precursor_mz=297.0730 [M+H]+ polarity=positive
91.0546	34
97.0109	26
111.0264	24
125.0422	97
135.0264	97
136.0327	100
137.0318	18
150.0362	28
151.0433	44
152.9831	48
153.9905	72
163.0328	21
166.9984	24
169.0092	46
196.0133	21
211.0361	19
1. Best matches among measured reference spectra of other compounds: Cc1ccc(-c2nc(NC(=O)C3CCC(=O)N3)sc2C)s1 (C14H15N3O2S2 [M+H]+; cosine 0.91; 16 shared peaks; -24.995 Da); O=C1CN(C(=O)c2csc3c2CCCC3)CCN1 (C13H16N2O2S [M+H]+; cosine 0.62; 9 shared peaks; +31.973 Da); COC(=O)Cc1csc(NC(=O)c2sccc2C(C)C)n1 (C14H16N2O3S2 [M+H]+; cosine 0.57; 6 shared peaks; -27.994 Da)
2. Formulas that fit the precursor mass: C13H13F5S (-0.3 ppm), C13H16N2O2S2 (+1.4 ppm), C8H17ClF3N2O2P (-3.7 ppm), C9H13F5O5 (-8.8 ppm); 59 CHNOPSFCl formulas within 10 ppm
3. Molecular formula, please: C13H16N2O2S2
4. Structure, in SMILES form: COCCC(=O)Nc1nc(-c2ccc(C)s2)c(C)s1
5. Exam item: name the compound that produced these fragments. 3-methoxy-N-[5-methyl-4-(5-methylthiophen-2-yl)-1,3-thiazol-2-yl]propanamide
6. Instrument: Bruker timsTOF Pro 2
7. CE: 60 eV
8. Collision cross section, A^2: 167.6
